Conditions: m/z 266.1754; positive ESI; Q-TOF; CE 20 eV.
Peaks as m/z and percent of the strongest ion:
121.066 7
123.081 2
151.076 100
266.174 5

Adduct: [M+H]+
Candidate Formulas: C15H23NO3 (+1.2 ppm), C8H23N7OS (-1.3 ppm), C9H24N5O2P (+5.1 ppm), C8H20FN7O2 (+7.1 ppm); 8 CHNOPSFCl formulas within 10 ppm
Formula: C15H23NO3
Fragments: 151.076 C9H11O2+; 121.066 C8H9O+
Smiles: N(Cc1cc(OC)ccc1OC)C1CCC(O)CC1
